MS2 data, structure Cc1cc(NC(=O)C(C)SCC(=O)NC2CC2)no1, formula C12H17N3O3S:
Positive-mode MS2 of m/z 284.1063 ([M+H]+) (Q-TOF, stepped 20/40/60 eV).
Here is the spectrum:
>30%: 158.065 [C7H12NOS+]. 5-30%: 73.011 [C3H5S+],99.056 [C4H7N2O+],125.072 [C6H9N2O+],130.069 [C6H12NS+],160.061,186.059 [C8H12NO2S+],199.056 [C8H11N2O2S+].
CCS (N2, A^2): 162.6
